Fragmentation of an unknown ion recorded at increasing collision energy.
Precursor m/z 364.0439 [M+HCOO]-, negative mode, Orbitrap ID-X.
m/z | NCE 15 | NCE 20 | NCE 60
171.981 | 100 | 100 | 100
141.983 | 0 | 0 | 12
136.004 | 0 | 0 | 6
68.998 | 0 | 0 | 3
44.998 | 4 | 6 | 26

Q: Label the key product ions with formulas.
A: 171.981 C6H3ClNO3-; 141.983 C6H3ClO2-; 44.998 CHO2-
Q: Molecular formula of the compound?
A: C12H14ClNO7
Q: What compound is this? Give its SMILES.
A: CC1OC(Oc2ccc([N+](=O)[O-])cc2Cl)C(O)C(O)C1O
